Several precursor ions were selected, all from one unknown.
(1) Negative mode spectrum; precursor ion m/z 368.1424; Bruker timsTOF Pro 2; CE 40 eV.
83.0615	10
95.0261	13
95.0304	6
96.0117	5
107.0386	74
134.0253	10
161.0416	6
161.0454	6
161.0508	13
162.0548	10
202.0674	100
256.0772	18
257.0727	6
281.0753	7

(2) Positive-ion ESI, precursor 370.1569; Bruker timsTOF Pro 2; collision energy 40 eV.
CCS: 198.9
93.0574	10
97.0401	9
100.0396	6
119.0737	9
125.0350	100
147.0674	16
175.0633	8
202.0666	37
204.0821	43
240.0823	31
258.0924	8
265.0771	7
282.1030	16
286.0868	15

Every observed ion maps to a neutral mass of 369.1497 from 368.1424 as [M-H]-; 369.1496 from 370.1569 as [M+H]+.
Q: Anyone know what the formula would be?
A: C20H20FN3O3
Q: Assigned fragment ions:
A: from the [M-H]- precursor, 202.0674 C12H9FNO-; 162.0548 C9H8NO2-; 134.0253 C7H4NO2-; 95.0304 C6H4F-; 83.0615 C4H7N2-
Q: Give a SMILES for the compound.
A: CC(C)c1noc(CCC(=O)Nc2ccc(Oc3cccc(F)c3)cc2)n1
